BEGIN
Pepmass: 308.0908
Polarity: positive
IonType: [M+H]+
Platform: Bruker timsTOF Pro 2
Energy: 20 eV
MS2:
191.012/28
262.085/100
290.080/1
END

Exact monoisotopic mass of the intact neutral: 307.0832
Assigned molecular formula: C13H13F4NO3
Identify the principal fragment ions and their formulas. 262.085 C12H12F4NO+; 191.012 C8H3F4O+
Observed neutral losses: CH2O2 (formic acid (or H2O + CO)) to 262.085
Annotated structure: CC(C)C(NC(=O)c1cccc(C(F)(F)F)c1F)C(=O)O
Structure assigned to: (2S)-2-{[2-fluoro-3-(trifluoromethyl)phenyl]formamido}-3-methylbutanoic acid
